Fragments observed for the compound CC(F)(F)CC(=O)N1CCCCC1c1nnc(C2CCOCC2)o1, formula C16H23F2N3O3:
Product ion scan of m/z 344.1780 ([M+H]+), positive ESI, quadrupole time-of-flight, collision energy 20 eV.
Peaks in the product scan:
Product m/z height      annotation
===================================
84.082      23          C5H10N+
109.077     9           C6H9N2+
155.082     59
190.105     100         C9H14F2NO+
324.173     7           C16H23FN3O3+
344.178     59          C16H24F2N3O3+
CCS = 178.6
